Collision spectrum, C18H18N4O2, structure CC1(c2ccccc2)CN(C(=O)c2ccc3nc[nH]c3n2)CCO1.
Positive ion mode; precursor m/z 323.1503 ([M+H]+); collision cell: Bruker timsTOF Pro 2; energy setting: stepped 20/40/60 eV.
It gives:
[323.151]=48 [C18H19N4O2+] [305.141]=11 [C18H17N4O+] [219.088]=7 [C10H11N4O2+] [218.081]=12 [C10H10N4O2+] [189.078]=57 [C9H9N4O+] [174.055]=4 [C10H8NO2+] [164.046]=4 [160.113]=34 [C11H14N+] [158.097]=4 [C11H12N+] [146.036]=17 [C7H4N3O+] [145.089]=4 [C10H11N+] [145.051]=7 [C7H5N4+] [144.082]=5 [C10H10N+] [143.086]=7 [C11H11+] [130.066]=5 [C9H8N+] [128.062]=8 [C10H8+] [118.041]=100 [C6H4N3+] [117.070]=6 [C9H9+] [115.055]=9 [C9H7+] [91.054]=7 [C7H7+]
CCS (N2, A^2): 173.8
